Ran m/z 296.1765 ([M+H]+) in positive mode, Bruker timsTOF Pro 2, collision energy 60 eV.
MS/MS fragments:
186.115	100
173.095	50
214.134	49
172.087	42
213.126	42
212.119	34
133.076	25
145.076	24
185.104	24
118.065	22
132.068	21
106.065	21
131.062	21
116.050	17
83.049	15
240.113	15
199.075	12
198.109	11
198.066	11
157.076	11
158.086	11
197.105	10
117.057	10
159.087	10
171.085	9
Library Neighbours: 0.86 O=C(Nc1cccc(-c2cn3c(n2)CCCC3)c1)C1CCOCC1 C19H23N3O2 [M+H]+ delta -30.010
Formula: C18H21N3O
Fragments: 214.134 C13H16N3+; 212.119 C13H14N3+; 186.115 C12H14N2+; 172.087 C10H10N3+; 118.065 C8H8N+
Smiles: CC1CC1C(=O)Nc1cccc(-c2cn3c(n2)CCCC3)c1
